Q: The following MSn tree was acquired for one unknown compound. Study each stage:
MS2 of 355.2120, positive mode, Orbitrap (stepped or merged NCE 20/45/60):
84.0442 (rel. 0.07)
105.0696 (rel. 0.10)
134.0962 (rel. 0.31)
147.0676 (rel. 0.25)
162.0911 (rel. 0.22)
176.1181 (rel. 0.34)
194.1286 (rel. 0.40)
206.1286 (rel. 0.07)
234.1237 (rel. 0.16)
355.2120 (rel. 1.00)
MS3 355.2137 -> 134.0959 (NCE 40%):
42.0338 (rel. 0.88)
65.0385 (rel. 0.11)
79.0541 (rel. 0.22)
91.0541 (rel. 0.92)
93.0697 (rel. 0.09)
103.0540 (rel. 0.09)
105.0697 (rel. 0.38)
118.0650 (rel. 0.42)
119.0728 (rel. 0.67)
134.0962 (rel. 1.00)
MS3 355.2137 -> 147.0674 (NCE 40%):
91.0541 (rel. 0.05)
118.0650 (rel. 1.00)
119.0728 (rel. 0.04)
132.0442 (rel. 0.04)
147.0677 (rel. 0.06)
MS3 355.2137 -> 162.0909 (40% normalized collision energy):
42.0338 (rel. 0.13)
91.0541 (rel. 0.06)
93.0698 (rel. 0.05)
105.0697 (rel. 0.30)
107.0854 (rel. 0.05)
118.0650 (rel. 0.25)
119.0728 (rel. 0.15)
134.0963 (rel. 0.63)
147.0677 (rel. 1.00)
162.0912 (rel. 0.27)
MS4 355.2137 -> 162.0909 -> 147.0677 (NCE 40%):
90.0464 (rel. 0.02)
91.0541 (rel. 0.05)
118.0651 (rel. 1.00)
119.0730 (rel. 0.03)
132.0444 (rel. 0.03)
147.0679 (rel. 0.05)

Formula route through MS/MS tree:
C20H27N4O2+ -(C11H15N3O2)-> C9H12N+
C20H27N4O2+ -(C13H20O2)-> C7H7N4+
C20H27N4O2+ -(C10H15N3O)-> C10H12NO+ -(CH3)-> C9H9NO+
ADDUCT: [M+H]+
FORMULA: C20H26N4O2
SMILES: Cc1cccc(N(C)C(=O)Cn2c(N3CCCCC3)nc(C)cc2=O)c1
NAME: N-METHYL-2-[4-METHYL-6-OXO-2-(PIPERIDIN-1-YL)-1,6-DIHYDROPYRIMIDIN-1-YL]-N-(3-METHYLPHENYL)ACETAMIDE
